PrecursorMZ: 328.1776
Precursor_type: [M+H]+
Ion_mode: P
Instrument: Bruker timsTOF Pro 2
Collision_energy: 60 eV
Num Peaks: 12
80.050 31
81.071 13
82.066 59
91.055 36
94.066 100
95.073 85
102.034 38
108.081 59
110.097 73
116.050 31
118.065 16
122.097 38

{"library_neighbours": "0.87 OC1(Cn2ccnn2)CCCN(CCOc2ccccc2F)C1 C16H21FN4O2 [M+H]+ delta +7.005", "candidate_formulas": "C12H24F3N5S (-0.4 ppm), C17H21N5O2 (+2.4 ppm), C9H26ClN9S (-5.2 ppm), C14H31ClNO3P (-8.2 ppm); 31 CHNOPSFCl formulas within 10 ppm", "formula": "C17H21N5O2", "fragments": "122.097 C8H12N+; 110.097 C7H12N+; 108.081 C7H10N+; 102.034 C7H4N+; 95.073 C6H9N+; 94.066 C6H8N+; 91.055 C7H7+; 82.066 C5H8N+", "smiles": "N#Cc1ccc(OCCN2CCCC(O)(Cn3ccnn3)C2)cc1"}
